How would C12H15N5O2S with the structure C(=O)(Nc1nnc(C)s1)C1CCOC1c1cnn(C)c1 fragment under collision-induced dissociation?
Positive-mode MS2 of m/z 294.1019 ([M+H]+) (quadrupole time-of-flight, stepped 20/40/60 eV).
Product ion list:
strong (>30%): 142.008 179.082 116.029 153.103 95.061
medium (5-30%): 151.088 133.077 123.092 99.002 294.103 109.078 69.008 109.040 144.003 118.053
weak (<5%): 121.076 79.054 77.039 122.083 80.049
Ion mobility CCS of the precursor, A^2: 163.6
